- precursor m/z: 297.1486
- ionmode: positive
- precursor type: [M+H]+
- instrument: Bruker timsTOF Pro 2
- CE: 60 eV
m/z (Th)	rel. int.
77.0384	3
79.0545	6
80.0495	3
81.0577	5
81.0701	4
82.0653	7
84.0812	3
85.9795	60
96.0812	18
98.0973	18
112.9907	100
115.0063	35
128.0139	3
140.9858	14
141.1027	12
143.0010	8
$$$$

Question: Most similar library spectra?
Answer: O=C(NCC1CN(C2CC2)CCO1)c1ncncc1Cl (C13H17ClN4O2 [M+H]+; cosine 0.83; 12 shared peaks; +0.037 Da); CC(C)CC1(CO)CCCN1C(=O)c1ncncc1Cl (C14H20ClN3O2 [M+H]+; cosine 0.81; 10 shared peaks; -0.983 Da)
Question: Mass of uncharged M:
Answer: 296.1404
Question: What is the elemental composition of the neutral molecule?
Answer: C14H21ClN4O
Question: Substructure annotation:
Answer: amide, tertiary amine, piperidine, pyrimidine, aryl chloride
Question: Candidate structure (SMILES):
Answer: CC(C)N1CCCC(CNC(=O)c2ncncc2Cl)C1
